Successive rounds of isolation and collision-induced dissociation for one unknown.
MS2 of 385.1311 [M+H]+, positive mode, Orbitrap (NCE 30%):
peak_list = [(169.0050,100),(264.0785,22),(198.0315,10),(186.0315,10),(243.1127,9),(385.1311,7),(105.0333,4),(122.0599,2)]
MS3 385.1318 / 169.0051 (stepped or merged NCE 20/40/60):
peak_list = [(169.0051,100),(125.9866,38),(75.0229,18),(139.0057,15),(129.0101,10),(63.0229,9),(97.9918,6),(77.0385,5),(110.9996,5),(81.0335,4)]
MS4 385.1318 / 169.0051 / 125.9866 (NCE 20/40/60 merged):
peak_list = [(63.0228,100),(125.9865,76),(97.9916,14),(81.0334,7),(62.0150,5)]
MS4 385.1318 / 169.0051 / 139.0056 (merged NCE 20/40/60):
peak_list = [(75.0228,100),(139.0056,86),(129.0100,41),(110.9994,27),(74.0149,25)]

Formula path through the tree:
C21H22ClN2O3+, minus C13H16N2O gives C8H6ClO2+, minus C2H3O gives C6H3ClO+
Q: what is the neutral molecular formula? C21H21ClN2O3
Structure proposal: COc1cc(Cl)ccc1C(=O)N1CC2CC(NC(=O)c3ccccc3)C1C2
